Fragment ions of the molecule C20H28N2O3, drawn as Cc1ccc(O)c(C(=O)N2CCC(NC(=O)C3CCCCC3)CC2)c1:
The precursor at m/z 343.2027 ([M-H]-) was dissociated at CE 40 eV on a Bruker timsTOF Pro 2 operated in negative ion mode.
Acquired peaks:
strong (>30%): 126.0927 [C7H12NO-] 209.1663 [C12H21N2O-] 343.2037 [C20H27N2O3-] 233.1294 [C13H17N2O2-] 216.1031 [C13H14NO2-] 150.0565 [C8H8NO2-]
medium (5-30%): 132.0458 [C8H6NO-] 127.0771 107.0503 [C7H7O-] 180.1391 [C11H18NO-] 125.0974 [C8H13O-] 152.1080 [C9H14NO-]
